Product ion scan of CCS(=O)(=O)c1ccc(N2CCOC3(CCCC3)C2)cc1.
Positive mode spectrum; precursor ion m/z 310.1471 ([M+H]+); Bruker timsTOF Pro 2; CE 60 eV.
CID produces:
{"peaks": [[105.0585,1000,"C7H7N+"],[130.0664,701,"C9H8N+"],[106.0658,478,"C7H8N+"],[144.0819,417,"C10H10N+"],[170.0279,299,"C7H8NO2S+"],[186.1286,291,"C13H16N+"],[153.0252,257,"C7H7NOS+"],[143.0746,239,"C10H9N+"],[79.0554,232,"C6H7+"],[104.0505,224,"C7H6N+"],[81.0709,217,"C6H9+"],[118.0662,198,"C8H8N+"],[152.0173,182,"C7H6NOS+"],[173.1203,180,"C12H15N+"],[149.0844,177,"C9H11NO+"],[198.0593,164,"C9H12NO2S+"]]}
